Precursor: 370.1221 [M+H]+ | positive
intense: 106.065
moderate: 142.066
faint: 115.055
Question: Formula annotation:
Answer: C19H19N3O3S
Question: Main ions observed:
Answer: 142.066 C10H8N+, 106.065 C7H8N+
Question: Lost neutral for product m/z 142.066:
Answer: C9H12N2O3S
Question: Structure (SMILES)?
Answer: CNC(=O)Cc1ccc(NS(=O)(=O)c2c(C)ccc3cccnc23)cc1
Question: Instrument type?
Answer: Orbitrap ID-X
Question: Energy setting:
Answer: NCE 60
